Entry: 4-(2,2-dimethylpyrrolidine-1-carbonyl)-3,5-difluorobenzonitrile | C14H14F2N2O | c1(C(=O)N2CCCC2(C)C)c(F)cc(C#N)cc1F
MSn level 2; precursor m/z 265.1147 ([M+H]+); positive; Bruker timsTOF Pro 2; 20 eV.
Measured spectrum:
83.086	25	C6H11+
166.011	78	C8H2F2NO+
183.038	70	C8H5F2N2O+
195.038	29	C9H5F2N2O+
265.116	100	C14H15F2N2O+
